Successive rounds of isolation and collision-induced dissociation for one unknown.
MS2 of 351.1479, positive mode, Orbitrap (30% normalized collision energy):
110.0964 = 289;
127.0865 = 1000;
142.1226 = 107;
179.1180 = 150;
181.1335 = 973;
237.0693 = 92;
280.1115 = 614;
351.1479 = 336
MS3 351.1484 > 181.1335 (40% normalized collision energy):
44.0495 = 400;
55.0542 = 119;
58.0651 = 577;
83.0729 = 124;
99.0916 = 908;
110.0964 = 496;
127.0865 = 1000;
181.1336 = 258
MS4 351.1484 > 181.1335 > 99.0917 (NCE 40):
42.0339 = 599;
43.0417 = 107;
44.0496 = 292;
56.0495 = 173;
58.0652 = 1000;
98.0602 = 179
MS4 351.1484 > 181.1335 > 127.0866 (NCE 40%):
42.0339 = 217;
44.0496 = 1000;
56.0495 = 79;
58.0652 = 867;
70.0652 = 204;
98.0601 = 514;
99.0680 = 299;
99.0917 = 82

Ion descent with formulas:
C16H23N4O3S+ -(C6H6N2O2S)-> C10H17N2O+ -(C5H6O)-> C5H11N2+
C16H23N4O3S+ -(C6H6N2O2S)-> C10H17N2O+ -(C4H6)-> C6H11N2O+
What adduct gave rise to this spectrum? [M+H]+. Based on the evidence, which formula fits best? C16H22N4O3S. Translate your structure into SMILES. CN1CCC(N2CCC(NC(=O)c3ccc(C(N)=O)s3)CC2)C1=O.
